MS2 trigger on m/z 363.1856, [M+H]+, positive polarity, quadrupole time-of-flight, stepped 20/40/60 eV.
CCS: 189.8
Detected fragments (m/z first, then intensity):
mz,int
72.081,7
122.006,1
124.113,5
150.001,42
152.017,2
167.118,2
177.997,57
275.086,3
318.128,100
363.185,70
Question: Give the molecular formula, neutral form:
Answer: C18H26N4O2S
Question: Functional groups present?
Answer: amide, tertiary amine, piperidine, furan, thiazole
Question: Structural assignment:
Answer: CN(C)CCN1CCC(CNC(=O)c2cnc(-c3ccco3)s2)CC1
Question: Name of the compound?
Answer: N-({1-[2-(dimethylamino)ethyl]piperidin-4-yl}methyl)-2-(furan-2-yl)-1,3-thiazole-5-carboxamide
